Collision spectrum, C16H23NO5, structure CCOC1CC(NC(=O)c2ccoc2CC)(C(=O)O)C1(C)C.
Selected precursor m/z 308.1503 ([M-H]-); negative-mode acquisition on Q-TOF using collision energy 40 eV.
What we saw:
80.026 , 0.08 <C5H4O->
93.035 , 0.08 <C6H5O->
95.051 , 1.00 <C6H7O->
107.038 , 0.08 <C6H5NO->
108.022 , 0.07 <C6H4O2->
108.046 , 0.04 <C6H6NO->
120.045 , 0.36 <C7H6NO->
121.053 , 0.15 <C7H7NO->
122.061 , 0.82 <C7H8NO->
123.045 , 0.08 <C7H7O2->
136.076 , 0.26 <C8H10NO->
138.055 , 0.08 <C7H8NO2->
148.041 , 0.18 <C8H6NO2->
149.048 , 0.39
164.071 , 0.49 <C9H10NO2->
208.062 , 0.07 <C10H10NO4->
CCS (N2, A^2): 178.5
